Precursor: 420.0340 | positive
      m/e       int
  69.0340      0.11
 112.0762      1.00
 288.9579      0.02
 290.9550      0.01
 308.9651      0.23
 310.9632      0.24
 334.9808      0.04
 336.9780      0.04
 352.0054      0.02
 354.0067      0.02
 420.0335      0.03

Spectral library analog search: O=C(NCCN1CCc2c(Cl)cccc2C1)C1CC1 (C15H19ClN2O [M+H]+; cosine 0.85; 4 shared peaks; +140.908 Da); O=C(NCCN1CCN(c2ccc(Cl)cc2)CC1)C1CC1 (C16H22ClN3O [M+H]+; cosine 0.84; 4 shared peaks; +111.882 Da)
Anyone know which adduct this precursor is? [M+H]+
Identify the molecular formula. C16H14BrF4N3O
MS2 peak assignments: 308.9651 C10H6BrF4N2+; 112.0762 C6H10NO+; 69.0340 C4H5O+
DBE: 9
Which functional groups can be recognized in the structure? amide, benzene ring, pyridine, trifluoromethyl, aryl fluoride, aryl bromide
Compound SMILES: O=C(NCCNc1cc(C(F)(F)F)nc2c(F)cc(Br)cc12)C1CC1
Instrument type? Bruker timsTOF Pro 2
Which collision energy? 40 eV
CCS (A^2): 180.9
